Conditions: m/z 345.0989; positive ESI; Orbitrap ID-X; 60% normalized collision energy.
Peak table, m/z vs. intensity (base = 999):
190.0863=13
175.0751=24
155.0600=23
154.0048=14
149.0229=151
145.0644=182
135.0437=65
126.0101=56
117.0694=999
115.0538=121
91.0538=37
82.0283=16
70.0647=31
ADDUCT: [M+H]+
NEUTRAL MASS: 344.0928
PRECURSOR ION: C18H18ClN2O3+
FRAGMENTS: 145.0644 C10H9O+; 117.0694 C9H9+; 115.0538 C9H7+
DIAGNOSTIC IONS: 91.0538 = benzyl/tropylium, 70.0647 = pyrrolinium (proline/pyrrolidine immonium)
FORMULA: C18H17ClN2O3
RDBE: 11
GROUPS: urea, benzene ring, pyrrolidine, aryl chloride
SMILES: O=C(Nc1ccccc1Cl)N1CCC(c2ccc3c(c2)OCO3)C1
